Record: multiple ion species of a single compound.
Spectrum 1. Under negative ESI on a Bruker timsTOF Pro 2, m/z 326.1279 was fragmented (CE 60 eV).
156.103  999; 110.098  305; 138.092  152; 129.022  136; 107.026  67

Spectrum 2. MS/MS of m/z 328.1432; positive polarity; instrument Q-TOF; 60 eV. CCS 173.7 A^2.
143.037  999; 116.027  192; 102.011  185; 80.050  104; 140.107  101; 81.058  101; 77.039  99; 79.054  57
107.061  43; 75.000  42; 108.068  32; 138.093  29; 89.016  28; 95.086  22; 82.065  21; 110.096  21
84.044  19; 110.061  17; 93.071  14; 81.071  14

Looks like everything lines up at 327.1352 from 326.1279 as [M-H]-, 327.1359 from 328.1432 as [M+H]+ neutral.
Q: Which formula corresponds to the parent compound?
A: C15H22ClN3O3
Q: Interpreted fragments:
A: from the [M-H]- precursor, 156.103 C8H14NO2-, 138.092 C8H12NO-, 129.022 C5H6ClN2-, 110.098 C7H12N-
Q: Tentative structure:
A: Cc1nn(CC(=O)N2CCCCC2CCC(=O)O)c(C)c1Cl
